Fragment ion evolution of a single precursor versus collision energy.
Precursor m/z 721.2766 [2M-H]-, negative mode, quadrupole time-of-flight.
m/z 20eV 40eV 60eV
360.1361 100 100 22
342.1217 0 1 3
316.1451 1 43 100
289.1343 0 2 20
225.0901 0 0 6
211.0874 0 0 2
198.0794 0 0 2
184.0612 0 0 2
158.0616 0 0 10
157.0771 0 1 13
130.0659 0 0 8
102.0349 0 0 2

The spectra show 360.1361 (C21H18N3O3-) as the strongest signal at low energy, with 316.1451 (C20H18N3O-) taking its place at high energy.
Q: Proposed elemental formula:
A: C21H19N3O3
Q: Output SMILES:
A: C1c2ccccc2CC(C(=O)O)N1C(=O)c1cnn(Cc2ccccc2)c1
